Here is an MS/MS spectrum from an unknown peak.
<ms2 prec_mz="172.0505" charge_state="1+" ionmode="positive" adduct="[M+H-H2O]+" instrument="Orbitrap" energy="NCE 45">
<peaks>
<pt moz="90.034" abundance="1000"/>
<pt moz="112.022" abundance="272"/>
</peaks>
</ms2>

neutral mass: 189.0538
precursor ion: C9H6N3O+
formula: C9H7N3O2
smiles: O=C(O)c1ccccc1-n1cncn1
